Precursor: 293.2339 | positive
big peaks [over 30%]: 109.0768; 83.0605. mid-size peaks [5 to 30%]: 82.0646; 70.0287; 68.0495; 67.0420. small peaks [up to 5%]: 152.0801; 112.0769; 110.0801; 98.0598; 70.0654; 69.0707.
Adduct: [M+H]+
Neutral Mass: 292.2263
Candidate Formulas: C16H28N4O (+1.1 ppm), C14H33N2O2P (-4.6 ppm), C15H33ClN2O (-5.2 ppm), C15H32O5 (+5.6 ppm); 6 CHNOPSFCl formulas within 10 ppm
Formula: C16H28N4O
Precursor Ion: C16H29N4O+
Smiles: CC(C)CC1CCCCN1C(=O)NC(C)c1cnn(C)c1
Instrument: Bruker timsTOF Pro 2
Collision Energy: 60 eV
Ccs: 179.7
